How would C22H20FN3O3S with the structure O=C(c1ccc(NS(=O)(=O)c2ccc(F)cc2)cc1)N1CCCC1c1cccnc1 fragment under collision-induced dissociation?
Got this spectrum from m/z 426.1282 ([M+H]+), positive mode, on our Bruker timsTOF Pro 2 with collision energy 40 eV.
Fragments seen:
278.0292 = 100
147.0924 = 62
120.0449 = 54
149.1080 = 20
426.1290 = 11
119.0372 = 6
